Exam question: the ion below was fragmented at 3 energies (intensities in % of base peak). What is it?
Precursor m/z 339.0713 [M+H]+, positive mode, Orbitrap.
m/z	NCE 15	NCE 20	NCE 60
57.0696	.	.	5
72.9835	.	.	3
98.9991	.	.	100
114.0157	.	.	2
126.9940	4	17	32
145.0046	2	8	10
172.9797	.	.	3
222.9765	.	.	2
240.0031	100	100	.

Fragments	240.0031 C8H6ClF3NO2+
Formula	C13H14ClF3N2O3
Smiles	CCC(C)NC(=O)NC1(C(F)(F)F)Oc2ccc(Cl)cc2O1
Name	N-(sec-butyl)-N'-[5-chloro-2-(trifluoromethyl)-1,3-benzodioxol-2-yl]urea
